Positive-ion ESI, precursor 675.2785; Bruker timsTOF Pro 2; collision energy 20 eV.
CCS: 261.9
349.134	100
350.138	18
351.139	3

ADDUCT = [2M+Na]+
FORMULA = C16H20F2N2O3
